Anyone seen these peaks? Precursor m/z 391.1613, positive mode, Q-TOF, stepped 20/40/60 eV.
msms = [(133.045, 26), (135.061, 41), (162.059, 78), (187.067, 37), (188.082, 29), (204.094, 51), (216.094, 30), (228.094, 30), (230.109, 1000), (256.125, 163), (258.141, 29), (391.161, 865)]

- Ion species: [M+H]+
- How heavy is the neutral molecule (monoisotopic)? 390.1526
- Possible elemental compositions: C19H23FN4O2S (+3.7 ppm), C12H31N4O4PS2 (+4.1 ppm), C17H23N6O3P (-7.4 ppm), C13H28F2N4O3S2 (-7.9 ppm), C10H22F3N8O3P (+9.1 ppm); 122 CHNOPSFCl formulas within 10 ppm
- Elemental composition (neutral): C19H23FN4O2S
- For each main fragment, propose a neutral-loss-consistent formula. 256.125 C15H15FN3+; 230.109 C13H13FN3+; 204.094 C11H11FN3+; 187.067 C11H8FN2+; 162.059 C6H12NO2S+
- Report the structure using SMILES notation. Cc1cnc(N2CCN(C3CCS(=O)(=O)C3)CC2)nc1-c1ccccc1F
